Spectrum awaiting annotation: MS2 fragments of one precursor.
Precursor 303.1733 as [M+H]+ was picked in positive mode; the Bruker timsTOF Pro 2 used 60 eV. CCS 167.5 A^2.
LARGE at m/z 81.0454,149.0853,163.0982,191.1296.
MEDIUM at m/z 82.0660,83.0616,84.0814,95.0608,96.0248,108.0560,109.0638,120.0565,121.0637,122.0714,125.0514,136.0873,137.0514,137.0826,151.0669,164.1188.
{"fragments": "191.1296 C10H15N4+; 163.0982 C8H11N4+; 81.0454 C4H5N2+", "formula": "C15H19FN6", "groups": "aniline nitrogen; pyridine; pyrrolidine; pyrimidine; aryl fluoride", "smiles": "CNc1cc(N2CCCC2CNc2ncccc2F)ncn1", "name": "6-(2-{[(3-fluoropyridin-2-yl)amino]methyl}pyrrolidin-1-yl)-N-methylpyrimidin-4-amine"}
